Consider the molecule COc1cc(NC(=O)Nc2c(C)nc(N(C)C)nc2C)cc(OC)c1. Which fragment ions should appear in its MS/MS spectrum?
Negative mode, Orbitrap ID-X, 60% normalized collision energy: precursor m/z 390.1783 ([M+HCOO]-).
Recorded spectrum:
44.9977	11
122.0241	2
137.0475	98
150.0904	27
152.0710	100	C8H10NO2-
165.1138	34
176.0695	4
191.0930	6
